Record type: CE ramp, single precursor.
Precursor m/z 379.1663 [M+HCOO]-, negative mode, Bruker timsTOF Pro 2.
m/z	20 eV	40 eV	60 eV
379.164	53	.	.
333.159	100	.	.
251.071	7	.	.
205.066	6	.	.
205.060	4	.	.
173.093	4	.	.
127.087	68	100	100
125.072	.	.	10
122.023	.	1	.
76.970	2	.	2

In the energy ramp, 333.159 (C13H25N4O4S-) starts as the base peak and 127.087 (C6H11N2O-) ends as it.
What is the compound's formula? C13H26N4O4S
Can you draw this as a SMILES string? C(C)N(CCCNC(=O)N1CCC(C(N)=O)CC1)S(C)(=O)=O
